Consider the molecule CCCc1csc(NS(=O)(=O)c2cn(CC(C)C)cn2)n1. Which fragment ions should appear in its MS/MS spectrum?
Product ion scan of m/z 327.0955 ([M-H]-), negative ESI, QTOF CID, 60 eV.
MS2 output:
- TALL: 123.0925 [C7H11N2-]
- MEDIUM: 80.0368 [C4H4N2-], 98.0190, 111.0016 [C4H3N2S-], 140.0412 [C6H8N2S-]
- SHORT: 82.9949 [C4H3S-], 125.0170 [C5H5N2S-]
CCS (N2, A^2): 189.7
